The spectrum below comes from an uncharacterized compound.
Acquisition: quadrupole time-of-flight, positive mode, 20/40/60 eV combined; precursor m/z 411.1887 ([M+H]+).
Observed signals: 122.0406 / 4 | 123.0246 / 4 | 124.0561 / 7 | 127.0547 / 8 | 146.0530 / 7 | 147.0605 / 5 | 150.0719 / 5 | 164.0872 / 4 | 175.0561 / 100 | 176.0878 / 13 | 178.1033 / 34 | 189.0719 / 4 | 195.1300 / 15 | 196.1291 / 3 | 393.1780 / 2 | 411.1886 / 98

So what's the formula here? C24H24F2N2O2
2D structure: O=C(CCc1ccc(-c2ccccc2F)o1)NCC1CCN(c2ccc(F)cc2)C1
